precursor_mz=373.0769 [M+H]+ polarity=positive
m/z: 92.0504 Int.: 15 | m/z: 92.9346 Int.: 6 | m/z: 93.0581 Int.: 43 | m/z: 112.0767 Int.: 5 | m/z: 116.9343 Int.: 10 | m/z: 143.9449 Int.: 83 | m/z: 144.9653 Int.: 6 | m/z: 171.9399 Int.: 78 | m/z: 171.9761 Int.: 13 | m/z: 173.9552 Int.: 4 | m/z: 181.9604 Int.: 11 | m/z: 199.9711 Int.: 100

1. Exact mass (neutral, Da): 372.0685
2. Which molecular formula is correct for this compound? C15H21BrN2O4
3. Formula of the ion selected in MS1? C15H22BrN2O4+
4. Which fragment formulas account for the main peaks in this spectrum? 199.9711 C7H7BrNO+, 181.9604 C7H5BrN+, 171.9761 C6H7BrN+, 171.9399 C5H3BrNO+, 143.9449 C4H3BrN+, 112.0767 C6H10NO+, 93.0581 C6H7N+, 92.0504 C6H6N+
5. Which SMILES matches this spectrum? CCn1cc(Br)cc1C(=O)N(CCC(=O)O)CC1CCCO1
6. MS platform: Bruker timsTOF Pro 2
7. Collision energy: 60 eV
8. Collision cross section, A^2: 177.3
